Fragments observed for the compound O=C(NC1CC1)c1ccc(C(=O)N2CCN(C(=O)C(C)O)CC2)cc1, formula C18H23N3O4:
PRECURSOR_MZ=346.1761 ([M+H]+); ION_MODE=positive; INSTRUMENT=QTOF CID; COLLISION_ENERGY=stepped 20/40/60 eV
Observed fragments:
76.0310 3 C6H4+
104.0260 38
105.0700 2
115.0547 9
117.0581 3 C8H7N+
132.0212 8
132.0814 3 C9H10N+
133.0658 3
145.0527 5 C9H7NO+
146.0605 3 C9H8NO+
149.0241 2
160.0764 24 C10H10NO+
188.0711 100 C11H10NO2+
217.0972 2 C12H13N2O2+
260.0922 4 C14H14NO4+
274.1553 4 C15H20N3O2+
289.1192 85 C15H17N2O4+
346.1767 13 C18H24N3O4+
